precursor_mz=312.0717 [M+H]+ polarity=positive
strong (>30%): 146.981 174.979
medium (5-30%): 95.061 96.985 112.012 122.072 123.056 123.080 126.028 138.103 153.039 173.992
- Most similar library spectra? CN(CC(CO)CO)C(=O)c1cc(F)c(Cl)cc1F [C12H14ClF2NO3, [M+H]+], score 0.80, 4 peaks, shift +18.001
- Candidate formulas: C10H13F3N3O3P (-0.8 ppm), C14H12ClF2N3O (+2.3 ppm), C13H17Cl2F2NO (-3.5 ppm); 59 CHNOPSFCl formulas within 10 ppm
- Identify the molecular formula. C14H12ClF2N3O
- For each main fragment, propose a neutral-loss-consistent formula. 173.992 C7H3ClF2N+; 146.981 C6H2ClF2+; 112.012 C6H2F2+
- Top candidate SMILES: CC(C)c1ncc(NC(=O)c2cc(F)c(F)cc2Cl)cn1
- Instrument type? Bruker timsTOF Pro 2
- CE: 60 eV
- CCS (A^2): 170.2
